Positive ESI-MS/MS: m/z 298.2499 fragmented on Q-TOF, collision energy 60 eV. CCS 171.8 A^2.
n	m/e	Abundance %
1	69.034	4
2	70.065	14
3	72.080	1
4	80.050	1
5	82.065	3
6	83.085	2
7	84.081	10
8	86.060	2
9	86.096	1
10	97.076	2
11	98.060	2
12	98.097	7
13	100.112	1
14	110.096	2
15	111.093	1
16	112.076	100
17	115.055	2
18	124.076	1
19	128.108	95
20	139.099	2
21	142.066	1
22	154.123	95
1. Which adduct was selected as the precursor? [M+H]+
2. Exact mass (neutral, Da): 297.2416
3. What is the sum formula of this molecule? C16H31N3O2
4. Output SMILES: CCCN1CCN(CCN2CCOCC2C)C(C)(C)C1=O
5. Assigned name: 3,3-dimethyl-4-[2-(3-methylmorpholin-4-yl)ethyl]-1-propylpiperazin-2-one
